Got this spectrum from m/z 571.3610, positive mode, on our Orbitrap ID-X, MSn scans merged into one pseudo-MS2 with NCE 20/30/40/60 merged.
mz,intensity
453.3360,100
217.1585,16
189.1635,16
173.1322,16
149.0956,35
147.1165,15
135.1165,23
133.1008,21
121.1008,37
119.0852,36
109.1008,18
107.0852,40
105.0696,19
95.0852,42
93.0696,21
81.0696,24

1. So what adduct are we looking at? [M+H]+
2. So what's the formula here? C34H50O7
3. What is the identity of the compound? carbenoxolone
4. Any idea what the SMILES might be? O(C(=O)CCC(=O)O)C1CCC2(C)C(CCC3(C)C2C(=O)C=C2C4CC(C)(C(=O)O)CCC4(C)CCC23C)C1(C)C
